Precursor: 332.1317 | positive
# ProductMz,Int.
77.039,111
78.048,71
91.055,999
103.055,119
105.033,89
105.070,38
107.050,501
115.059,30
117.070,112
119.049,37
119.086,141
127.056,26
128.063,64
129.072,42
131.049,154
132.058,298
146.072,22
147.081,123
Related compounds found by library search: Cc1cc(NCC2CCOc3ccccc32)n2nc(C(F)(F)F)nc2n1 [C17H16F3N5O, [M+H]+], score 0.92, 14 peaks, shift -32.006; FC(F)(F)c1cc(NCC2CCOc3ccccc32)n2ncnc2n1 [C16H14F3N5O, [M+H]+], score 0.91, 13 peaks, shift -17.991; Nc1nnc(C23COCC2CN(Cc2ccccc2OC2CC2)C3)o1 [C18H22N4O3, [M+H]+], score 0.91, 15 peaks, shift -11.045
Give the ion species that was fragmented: [M+H]+
Anyone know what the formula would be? C18H21NO3S
Fragmentation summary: 132.058 C9H8O+, 131.049 C9H7O+, 119.086 C9H11+, 107.050 C7H7O+, 91.055 C7H7+
Assigned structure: Cc1ccc(S(=O)(=O)NCC2CCOc3ccccc32)cc1C
Instrument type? Bruker timsTOF Pro 2
Collision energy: 60 eV
Collision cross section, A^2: 186.2
